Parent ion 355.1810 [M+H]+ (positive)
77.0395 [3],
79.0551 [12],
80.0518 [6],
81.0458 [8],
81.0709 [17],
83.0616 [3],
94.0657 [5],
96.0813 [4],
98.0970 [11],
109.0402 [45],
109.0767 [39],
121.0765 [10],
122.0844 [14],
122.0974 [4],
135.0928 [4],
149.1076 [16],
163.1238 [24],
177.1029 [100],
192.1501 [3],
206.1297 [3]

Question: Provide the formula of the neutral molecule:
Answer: C16H26N4O3S
Question: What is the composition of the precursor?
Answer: C16H27N4O3S+
Question: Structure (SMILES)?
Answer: Cn1nc(C2CCCC2)cc1C(=O)N1CCCC(CS(N)(=O)=O)C1
Question: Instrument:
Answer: Bruker timsTOF Pro 2
Question: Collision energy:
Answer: 60 eV
Question: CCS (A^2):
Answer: 181.6
